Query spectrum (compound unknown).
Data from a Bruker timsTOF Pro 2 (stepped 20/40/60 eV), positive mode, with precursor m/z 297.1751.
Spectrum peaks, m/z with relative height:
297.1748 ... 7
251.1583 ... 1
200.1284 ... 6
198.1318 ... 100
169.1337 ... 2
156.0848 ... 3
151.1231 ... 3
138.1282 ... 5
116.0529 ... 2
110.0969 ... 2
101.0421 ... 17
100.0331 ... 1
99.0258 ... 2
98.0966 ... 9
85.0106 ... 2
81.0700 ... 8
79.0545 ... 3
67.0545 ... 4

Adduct [M+H]+ -> M = 297.1751 - 1.0073 = 296.1678 Da
10 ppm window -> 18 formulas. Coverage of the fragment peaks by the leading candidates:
C11H25FN4O2S -1.4 ppm, 96%
C14H24N4OS +2.5 ppm, 96%
C12H29N2O2PS -3.1 ppm, 93%
C12H26FN2O3P +4.4 ppm, 23%
C11H22F2N4O3 +6.2 ppm, 84%
Coverage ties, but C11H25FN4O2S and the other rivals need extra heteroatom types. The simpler C14H24N4OS is right (+2.5 ppm; RDBE 5).
Peak-by-peak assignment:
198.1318 C11H20NS+, loss of C3H5N3O
138.1282 C9H16N+, loss of C5H9N3OS
101.0421 C5H9S+, loss of C9H16N4O
98.0966 C6H12N+, loss of C8H13N3OS
81.0700 C6H9+, loss of C8H16N4OS
Pretty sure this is OCc1cn(C2CCCCC2NC2CCSCC2)nn1 - formula checks out as C14H24N4OS.
